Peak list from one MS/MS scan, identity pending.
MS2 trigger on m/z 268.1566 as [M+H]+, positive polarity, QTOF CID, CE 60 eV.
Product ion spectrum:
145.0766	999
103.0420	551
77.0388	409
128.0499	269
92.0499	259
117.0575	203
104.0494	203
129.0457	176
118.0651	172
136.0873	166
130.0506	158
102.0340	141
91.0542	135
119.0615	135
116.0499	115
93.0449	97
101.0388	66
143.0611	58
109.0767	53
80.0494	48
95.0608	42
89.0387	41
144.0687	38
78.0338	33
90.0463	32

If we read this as [M+H]+, the neutral should be 268.1566 - 1.0073 = 267.1493 Da.
Within 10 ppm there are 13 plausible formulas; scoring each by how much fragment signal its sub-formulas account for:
C12H18FN5O -0.8 ppm, 86%
C14H22ClN3 -3.4 ppm, 56%
C15H17N5 +3.5 ppm, 97%
C12H21N5S -9.1 ppm, 86%
Consensus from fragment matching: C15H17N5 (+3.5 ppm error, RDBE 10).
Reading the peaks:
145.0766 C9H9N2+, loss of C6H9N3
136.0873 C7H10N3+, loss of C8H8N2
129.0457 C8H5N2+, loss of C7H13N3
128.0499 C9H6N+, loss of C6H12N4
119.0615 C7H7N2+, loss of C8H11N3
102.0340 C7H4N+, loss of C8H14N4
77.0388 C6H5+, loss of C9H13N5; phenyl
Substructure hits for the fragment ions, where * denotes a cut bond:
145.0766 *Cc1nc2ccccc2n1C
136.0873 *CN(C)c1nccc(C)n1
129.0457 *c1nc2ccccc2n1C
119.0615 *c1nc2ccccc2n1*
Hence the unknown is Cc1ccnc(N(C)Cc2nc3ccccc3n2C)n1, corresponding to C15H17N5.
